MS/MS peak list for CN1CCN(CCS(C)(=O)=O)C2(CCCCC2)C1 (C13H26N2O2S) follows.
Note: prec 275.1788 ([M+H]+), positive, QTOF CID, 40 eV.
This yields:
m=150.0589;h=100 [C5H12NO2S+]
m=95.0860;h=43 [C7H11+]
m=126.1282;h=38 [C8H16N+]
m=152.1444;h=37 [C10H18N+]
m=70.0654;h=24 [C4H8N+]
m=107.0164;h=12 [C3H7O2S+]
m=71.0731;h=8 [C4H9N+]
m=152.0547;h=7 [C8H10NS+]
